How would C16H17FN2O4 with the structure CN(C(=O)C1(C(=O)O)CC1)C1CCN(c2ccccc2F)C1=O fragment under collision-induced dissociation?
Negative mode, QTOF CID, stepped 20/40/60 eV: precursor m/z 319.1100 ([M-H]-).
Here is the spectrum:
# m/z	Height
275.1202	100
98.0603	44
255.1132	39
110.0404	29
260.0964	15
198.0921	14
136.0402	8
218.0987	5
126.0556	4
164.0717	4
152.0714	3
128.0496	3
CCS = 188.8
